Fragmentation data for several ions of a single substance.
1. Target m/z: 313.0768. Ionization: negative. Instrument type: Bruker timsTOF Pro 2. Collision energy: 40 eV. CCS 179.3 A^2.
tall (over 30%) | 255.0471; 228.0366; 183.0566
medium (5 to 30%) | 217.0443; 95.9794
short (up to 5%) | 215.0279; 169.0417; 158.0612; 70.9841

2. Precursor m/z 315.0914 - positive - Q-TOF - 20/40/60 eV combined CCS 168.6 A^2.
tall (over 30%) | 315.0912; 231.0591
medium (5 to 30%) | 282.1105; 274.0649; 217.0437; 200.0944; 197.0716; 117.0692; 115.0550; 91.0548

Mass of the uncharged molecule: 314.0841 from 313.0768 as [M-H]-; 314.0841 from 315.0914 as [M+H]+.
Formula	C15H14N4O2S
Fragments	from the [M+H]+ precursor, 231.0591 C12H11N2OS+, 217.0437 C11H9N2OS+
Smiles	Cc1nnc(CSc2nc(=O)c(C)c(-c3ccccc3)[nH]2)o1
